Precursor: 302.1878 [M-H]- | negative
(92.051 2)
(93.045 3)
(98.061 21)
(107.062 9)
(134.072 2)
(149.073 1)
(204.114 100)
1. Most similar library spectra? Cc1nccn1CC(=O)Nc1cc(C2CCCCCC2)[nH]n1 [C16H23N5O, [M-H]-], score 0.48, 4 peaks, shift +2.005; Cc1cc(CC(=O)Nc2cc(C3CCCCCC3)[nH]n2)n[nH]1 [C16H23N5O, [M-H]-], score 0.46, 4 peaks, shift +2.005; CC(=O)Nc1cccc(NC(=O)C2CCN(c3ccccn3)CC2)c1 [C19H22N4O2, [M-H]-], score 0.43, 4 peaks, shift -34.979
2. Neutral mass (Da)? 303.1947
3. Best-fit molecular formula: C17H25N3O2
4. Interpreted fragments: 204.114 C11H14N3O-, 107.062 C6H7N2-, 98.061 C5H8NO-
5. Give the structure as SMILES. C1(O)(CC(=O)NC2CCN(c3ccccn3)C2)CCCCC1
6. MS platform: Bruker timsTOF Pro 2
7. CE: 20/40/60 eV combined
8. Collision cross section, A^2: 180.8
